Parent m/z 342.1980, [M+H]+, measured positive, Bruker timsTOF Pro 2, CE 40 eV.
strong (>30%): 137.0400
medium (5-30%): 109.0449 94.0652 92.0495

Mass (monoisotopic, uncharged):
341.1903
Which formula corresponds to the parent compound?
C20H24FN3O
In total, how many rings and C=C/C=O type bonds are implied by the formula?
10
Groups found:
amide; tertiary amine; benzene ring; pyridine; pyrrolidine; aryl fluoride
Structural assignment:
Cc1cc(F)ccc1C(=O)N1CCC(CN(C)Cc2cccnc2)C1
